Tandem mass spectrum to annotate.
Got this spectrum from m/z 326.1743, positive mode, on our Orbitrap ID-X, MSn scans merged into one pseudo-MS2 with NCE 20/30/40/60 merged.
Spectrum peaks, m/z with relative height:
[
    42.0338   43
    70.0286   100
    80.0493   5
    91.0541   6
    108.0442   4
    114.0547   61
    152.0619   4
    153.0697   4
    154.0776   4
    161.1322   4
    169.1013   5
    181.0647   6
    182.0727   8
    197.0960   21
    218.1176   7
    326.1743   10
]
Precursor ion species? [M+H]+
Note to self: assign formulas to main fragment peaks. 197.0960 C14H13O+; 182.0727 C13H10O+; 114.0547 C5H8NO2+; 70.0286 C3H4NO+; 42.0338 C2H4N+
What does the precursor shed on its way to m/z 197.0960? C6H11NO2
Key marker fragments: 91.0541 = benzyl/tropylium
What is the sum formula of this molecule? C20H23NO3
double_bond_equivalents: 10
Groups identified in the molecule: amide, phenol, benzene ring, morpholine
Molecular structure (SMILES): Cc1ccc(C(CC(=O)N2CCOCC2)c2ccccc2)c(O)c1
